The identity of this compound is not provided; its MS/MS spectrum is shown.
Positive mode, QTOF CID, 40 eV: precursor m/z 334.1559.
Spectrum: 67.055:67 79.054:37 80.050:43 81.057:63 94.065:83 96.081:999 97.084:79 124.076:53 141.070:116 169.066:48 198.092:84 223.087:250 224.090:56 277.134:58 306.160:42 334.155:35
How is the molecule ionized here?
[M+H]+
Molecular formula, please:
C20H19N3O2
Suggested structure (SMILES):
c1ccc(Oc2cccc(-c3noc(C45CCN(CC4)C5)n3)c2)cc1
